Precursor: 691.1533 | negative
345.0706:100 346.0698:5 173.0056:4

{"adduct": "[2M-H]-", "formula": "C17H15FN2O3S", "rdbe": "11", "instrument": "Bruker timsTOF Pro 2", "collision_energy": "40 eV"}
